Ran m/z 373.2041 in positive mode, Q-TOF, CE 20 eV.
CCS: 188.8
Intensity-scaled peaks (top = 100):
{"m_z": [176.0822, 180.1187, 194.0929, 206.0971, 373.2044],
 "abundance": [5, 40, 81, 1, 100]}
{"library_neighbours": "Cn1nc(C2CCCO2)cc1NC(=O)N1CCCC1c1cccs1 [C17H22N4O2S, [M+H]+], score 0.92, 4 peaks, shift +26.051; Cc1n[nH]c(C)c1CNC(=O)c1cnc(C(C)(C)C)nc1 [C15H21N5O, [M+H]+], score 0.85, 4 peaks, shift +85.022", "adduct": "[M+H]+", "formula": "C20H25FN4O2", "smiles": "Cn1nc(C2CCCO2)cc1NC(=O)N1CCCC1Cc1cccc(F)c1"}
